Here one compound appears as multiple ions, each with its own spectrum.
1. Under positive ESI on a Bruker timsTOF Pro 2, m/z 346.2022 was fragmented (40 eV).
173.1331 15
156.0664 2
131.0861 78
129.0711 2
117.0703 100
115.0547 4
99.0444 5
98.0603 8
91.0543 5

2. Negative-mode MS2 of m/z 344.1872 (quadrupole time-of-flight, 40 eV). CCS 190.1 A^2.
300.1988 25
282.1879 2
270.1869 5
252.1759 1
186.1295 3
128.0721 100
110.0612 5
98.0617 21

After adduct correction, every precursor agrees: 345.1949 from 346.2022 as [M+H]+, 345.1945 from 344.1872 as [M-H]-.
1. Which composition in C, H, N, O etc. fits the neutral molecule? C20H27NO4
2. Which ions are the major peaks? from the [M-H]- precursor, 300.1988 C19H26NO2-, 270.1869 C18H24NO-, 128.0721 C6H10NO2-, 110.0612 C6H8NO-, 98.0617 C5H8NO-
3. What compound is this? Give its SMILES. CC1(C)CCc2ccccc2C(NC(=O)C2(C(=O)O)CCOCC2)C1
4. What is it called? 4-({7,7-dimethyl-6,7,8,9-tetrahydro-5H-benzo[7]annulen-5-yl}carbamoyl)oxane-4-carboxylic acid
